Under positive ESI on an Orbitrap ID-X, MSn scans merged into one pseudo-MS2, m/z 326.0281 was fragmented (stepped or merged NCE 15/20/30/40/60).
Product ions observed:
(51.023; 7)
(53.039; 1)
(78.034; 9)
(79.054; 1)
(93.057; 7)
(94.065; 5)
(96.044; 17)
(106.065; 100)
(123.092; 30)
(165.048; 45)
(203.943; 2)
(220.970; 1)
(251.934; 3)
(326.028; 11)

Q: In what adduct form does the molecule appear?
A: [M+H]+
Q: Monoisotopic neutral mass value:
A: 325.0207
Q: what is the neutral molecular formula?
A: C14H13Cl2N3S
Q: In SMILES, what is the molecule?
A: Clc1ccc(NC(=S)NCCc2ccccn2)cc1Cl
